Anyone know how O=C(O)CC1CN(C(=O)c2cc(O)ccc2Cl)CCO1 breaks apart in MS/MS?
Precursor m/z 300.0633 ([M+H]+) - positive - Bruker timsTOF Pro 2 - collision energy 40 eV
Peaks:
over 30%	154.9900 [C7H4ClO2+]
5 to 30%	126.9951 [C6H4ClO+]; 99.0001 [C5H4Cl+]
Collision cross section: 162.2
